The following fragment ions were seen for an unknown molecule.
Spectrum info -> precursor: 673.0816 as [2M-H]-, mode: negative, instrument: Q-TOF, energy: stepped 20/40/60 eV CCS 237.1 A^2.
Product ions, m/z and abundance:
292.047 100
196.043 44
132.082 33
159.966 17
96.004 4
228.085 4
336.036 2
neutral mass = 337.0442
precursor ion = C30H29N2O8S4-
fragments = 292.047 C14H14NO2S2-, 196.043 C9H10NO2S-, 159.966 C5H4O2S2-, 132.082 C9H10N-, 96.004 C5H4S-
formula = C15H15NO4S2
rdbe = 9
groups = carboxylic acid; aniline nitrogen; sulfonamide; benzene ring; thiophene
smiles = CC1Cc2ccccc2N1S(=O)(=O)c1ccc(CC(=O)O)s1
